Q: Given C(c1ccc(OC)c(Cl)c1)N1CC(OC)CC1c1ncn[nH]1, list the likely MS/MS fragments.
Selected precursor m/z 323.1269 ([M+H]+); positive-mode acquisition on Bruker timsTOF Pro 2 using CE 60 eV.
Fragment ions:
77.0386, int 999 <C6H5+>; 91.0546, int 46 <C7H7+>; 105.0339, int 538 <C7H5O+>; 108.0563, int 29 <C5H6N3+>; 112.0074, int 36 <C6H5Cl+>; 135.0675, int 45; 155.0263, int 757 <C8H8ClO+>
